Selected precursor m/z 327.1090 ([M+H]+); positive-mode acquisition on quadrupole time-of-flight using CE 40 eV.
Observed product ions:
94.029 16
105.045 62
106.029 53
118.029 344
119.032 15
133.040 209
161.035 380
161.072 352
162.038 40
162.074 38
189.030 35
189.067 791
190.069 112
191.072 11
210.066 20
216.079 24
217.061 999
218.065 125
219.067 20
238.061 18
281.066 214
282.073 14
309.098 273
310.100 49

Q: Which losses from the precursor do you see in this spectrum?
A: H2O (water) to 309.098
Q: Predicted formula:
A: C16H14N4O4
Q: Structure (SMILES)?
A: CCn1c(=O)[nH]c2cc(C(=O)Nc3cccnc3O)ccc2c1=O
Q: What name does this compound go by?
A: 3-ethyl-N-(2-hydroxypyridin-3-yl)-2,4-dioxo-1,2,3,4-tetrahydroquinazoline-7-carboxamide
